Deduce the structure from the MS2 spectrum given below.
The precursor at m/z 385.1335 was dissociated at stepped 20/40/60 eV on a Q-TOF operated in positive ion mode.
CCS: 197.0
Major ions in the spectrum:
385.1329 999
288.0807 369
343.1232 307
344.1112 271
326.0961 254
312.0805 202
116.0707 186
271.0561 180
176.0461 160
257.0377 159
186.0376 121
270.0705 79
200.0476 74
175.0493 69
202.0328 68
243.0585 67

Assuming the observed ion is [M+H]+, M is 385.1335 - 1.0073 = 384.1262 Da.
Got 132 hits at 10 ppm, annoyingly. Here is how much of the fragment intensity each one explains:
C19H17F5N2O +0.3 ppm, 87%
C17H14F2N8O +0.9 ppm, 94%
C19H20N4O3S +1.6 ppm, 100%
Chosen: C19H20N4O3S. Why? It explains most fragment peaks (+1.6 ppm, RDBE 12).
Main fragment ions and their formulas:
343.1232 C17H19N4O2S+, loss of ketene (C2H2O)
326.0961 C17H16N3O2S+, loss of C2H5NO
312.0805 C16H14N3O2S+, loss of C3H7NO
288.0807 C14H14N3O2S+, loss of C5H7NO
270.0705 C14H12N3OS+, loss of C5H9NO2
257.0377 C13H9N2O2S+, loss of C6H12N2O
176.0461 C8H6N3O2+, loss of C11H15NOS
Annotation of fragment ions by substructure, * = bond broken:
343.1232 *N1CC(NC(=O)c2cc(-c3cc(C)sc3C)nc3onc(C)c23)C1
326.0961 *CC(C*)NC(=O)c1cc(-c2cc(C)sc2C)nc2onc(C)c12
288.0807 *NC(=O)c1cc(-c2cc(C)sc2C)nc2onc(C)c12
176.0461 *NC(=O)c1cc(*)nc2onc(C)c12
This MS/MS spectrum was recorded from CC(=O)N1CC(NC(=O)c2cc(-c3cc(C)sc3C)nc3onc(C)c23)C1, which has the formula C19H20N4O3S.
